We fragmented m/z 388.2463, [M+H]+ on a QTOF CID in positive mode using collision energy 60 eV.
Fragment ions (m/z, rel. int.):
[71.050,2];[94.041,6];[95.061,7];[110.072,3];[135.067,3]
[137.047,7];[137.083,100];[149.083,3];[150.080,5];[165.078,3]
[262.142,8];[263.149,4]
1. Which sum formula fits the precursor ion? C19H30N7O2+
2. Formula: C19H29N7O2
3. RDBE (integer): 9
4. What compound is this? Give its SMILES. Cc1n[nH]c(C2CN(c3nccc(NC4CCCOC4C(C)C)n3)CCO2)n1
5. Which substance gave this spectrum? 2-[2-(3-methyl-1H-1,2,4-triazol-5-yl)morpholin-4-yl]-N-[2-(propan-2-yl)oxan-3-yl]pyrimidin-4-amine
